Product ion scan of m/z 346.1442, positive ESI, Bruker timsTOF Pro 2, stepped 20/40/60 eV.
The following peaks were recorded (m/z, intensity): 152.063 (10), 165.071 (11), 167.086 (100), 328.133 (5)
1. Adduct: [M+H]+
2. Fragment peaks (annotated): 328.133 C22H18NO2+, 167.086 C13H11+, 165.071 C13H9+, 152.063 C12H8+
3. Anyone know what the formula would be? C22H19NO3
4. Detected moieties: ester, benzene ring, pyridine
5. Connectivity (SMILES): c1(-c2ccc(COC(=O)c3cc4c([nH]c3=O)CCC4)cc2)ccccc1
